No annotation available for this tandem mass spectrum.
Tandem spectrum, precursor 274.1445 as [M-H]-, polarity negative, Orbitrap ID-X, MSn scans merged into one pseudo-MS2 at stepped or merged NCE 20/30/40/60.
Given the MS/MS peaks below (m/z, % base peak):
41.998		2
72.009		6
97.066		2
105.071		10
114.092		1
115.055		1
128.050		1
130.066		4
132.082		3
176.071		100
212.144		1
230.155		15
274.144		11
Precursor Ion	C16H20NO3-
Fragments	230.155 C15H20NO-, 176.071 C10H10NO2-, 132.082 C9H10N-, 130.066 C9H8N-, 105.071 C8H9-, 72.009 C2H2NO2-
Formula	C16H21NO3
Rdbe	7
Groups	carboxylic acid, amide, benzene ring
Smiles	CC(C)(C)CC(=O)N1Cc2ccccc2CC1C(=O)O
